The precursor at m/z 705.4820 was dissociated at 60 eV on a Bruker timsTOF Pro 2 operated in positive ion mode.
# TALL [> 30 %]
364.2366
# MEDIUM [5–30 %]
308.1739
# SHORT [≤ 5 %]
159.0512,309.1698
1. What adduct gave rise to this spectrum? [2M+Na]+
2. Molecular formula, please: C21H31N3O
3. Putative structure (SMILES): CCc1cccc(CC)c1NC(=O)c1cc(C(C)C)n(C(C)(C)C)n1
